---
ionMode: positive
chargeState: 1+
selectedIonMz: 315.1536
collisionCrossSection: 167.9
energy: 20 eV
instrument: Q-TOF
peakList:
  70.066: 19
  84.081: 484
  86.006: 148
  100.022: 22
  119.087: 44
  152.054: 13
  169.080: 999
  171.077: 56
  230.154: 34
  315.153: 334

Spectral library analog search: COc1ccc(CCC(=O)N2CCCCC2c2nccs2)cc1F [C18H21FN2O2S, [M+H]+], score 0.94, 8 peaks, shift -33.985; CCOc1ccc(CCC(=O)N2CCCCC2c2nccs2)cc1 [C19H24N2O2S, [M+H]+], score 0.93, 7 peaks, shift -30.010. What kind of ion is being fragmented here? [M+H]+. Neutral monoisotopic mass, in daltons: 314.1453. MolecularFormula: C18H22N2OS. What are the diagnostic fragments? 84.081 = tetrahydropyridinium (piperidine type). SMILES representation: Cc1cccc(CCC(=O)N2CCCCC2c2nccs2)c1.
